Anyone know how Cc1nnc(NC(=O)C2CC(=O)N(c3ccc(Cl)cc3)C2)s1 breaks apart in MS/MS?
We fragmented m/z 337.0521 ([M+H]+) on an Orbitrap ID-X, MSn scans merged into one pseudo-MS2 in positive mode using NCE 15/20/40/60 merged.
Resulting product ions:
**big peaks (above 30% of base peak)** 198.033 170.038 116.028 55.018
**mid-size peaks (5-30%)** 140.026 99.001 75.001 43.029
